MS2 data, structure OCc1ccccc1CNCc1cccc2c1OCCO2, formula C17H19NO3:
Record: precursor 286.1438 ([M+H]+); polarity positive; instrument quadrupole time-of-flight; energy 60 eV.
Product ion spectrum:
149.060	35	C9H9O2+
134.037	2	C8H6O2+
131.050	6	C9H7O+
123.044	8	C7H7O2+
121.065	7	C8H9O+
107.049	5	C7H7O+
105.034	39	C7H5O+
103.055	21	C8H7+
93.070	10	C7H9+
93.034	3	C6H5O+
91.055	31	C7H7+
77.039	100	C6H5+
65.039	6	C5H5+
Collision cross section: 165.6
